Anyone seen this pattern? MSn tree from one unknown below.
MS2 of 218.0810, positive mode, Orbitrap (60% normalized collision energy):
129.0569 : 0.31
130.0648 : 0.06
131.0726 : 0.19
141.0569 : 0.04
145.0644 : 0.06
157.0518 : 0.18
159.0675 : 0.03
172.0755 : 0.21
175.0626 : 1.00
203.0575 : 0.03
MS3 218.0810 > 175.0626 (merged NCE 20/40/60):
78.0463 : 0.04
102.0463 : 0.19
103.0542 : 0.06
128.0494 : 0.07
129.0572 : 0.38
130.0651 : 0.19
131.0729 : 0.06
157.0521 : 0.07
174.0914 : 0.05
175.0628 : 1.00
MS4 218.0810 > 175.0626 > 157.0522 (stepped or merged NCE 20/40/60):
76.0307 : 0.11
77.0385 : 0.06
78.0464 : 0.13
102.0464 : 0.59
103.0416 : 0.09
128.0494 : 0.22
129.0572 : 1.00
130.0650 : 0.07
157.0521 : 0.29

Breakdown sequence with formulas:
C12H12NO3+ -(C2H3O)-> C10H9NO2+ -(H2O)-> C10H7NO+
Ionization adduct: [M+H]+. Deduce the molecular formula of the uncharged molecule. C12H11NO3. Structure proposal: COc1ccc2cc(C(=O)O)c(C)nc2c1.
